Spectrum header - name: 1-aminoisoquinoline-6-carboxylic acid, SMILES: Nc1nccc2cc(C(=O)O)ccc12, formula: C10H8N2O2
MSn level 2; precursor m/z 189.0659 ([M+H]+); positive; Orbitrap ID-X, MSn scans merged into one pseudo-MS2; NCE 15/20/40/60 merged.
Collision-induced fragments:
# ProductMz,height (%)
75.023,8
89.038,11
95.049,5
128.049,10
129.045,6
172.039,45
189.066,100
